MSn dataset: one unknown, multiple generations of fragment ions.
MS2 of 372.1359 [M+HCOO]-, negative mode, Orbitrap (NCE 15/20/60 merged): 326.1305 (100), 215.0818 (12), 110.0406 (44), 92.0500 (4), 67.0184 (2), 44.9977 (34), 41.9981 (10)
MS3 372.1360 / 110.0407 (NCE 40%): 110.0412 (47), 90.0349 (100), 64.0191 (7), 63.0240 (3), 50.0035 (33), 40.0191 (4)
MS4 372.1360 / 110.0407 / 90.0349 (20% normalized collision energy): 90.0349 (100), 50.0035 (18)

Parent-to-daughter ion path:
C19H19FN3O4-, minus C13H14N2O4 gives C6H5FN-, minus FH gives C6H4N-
Q: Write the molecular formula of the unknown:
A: C18H18FN3O2
Q: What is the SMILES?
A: O=C(Nc1cccc(F)c1)NC1CCCN(c2ccccc2)C1=O
